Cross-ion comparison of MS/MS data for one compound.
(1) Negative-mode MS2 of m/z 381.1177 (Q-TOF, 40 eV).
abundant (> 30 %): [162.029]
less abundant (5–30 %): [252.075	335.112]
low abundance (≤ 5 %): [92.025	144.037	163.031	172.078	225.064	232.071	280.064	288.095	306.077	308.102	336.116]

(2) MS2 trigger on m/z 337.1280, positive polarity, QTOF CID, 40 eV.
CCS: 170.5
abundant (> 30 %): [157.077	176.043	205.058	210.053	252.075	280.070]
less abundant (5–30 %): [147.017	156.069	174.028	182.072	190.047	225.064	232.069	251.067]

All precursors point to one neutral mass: 336.1195 from 381.1177 as [M+HCOO]-, 336.1207 from 337.1280 as [M+H]+.
What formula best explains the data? C16H15F3N4O
Base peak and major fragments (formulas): from the [M+HCOO]- precursor, 335.112 C16H14F3N4O-, 308.102 C15H13F3N3O-, 288.095 C15H12F2N3O-, 252.075 C12H9F3N3-, 162.029 C5H3F3N3-
Connectivity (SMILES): c1(C(=O)NC2CC2)cccc(CNc2nccc(C(F)(F)F)n2)c1
